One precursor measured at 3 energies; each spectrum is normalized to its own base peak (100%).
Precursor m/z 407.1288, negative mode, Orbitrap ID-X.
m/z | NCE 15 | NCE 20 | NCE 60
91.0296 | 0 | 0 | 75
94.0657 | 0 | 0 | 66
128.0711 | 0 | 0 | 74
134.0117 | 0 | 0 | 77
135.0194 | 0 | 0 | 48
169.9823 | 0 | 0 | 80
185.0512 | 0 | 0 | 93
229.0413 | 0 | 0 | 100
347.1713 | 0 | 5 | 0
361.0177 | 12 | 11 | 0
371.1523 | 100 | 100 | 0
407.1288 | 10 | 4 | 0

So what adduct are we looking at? [M+Cl]-. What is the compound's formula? C19H21FN4O3. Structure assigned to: N-[6-(4-fluorophenoxy)pyridin-3-yl]-octahydropyrazino[2,1-c][1,4]oxazine-8-carboxamide. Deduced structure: O=C(Nc1ccc(Oc2ccc(F)cc2)nc1)N1CCN2CCOCC2C1.
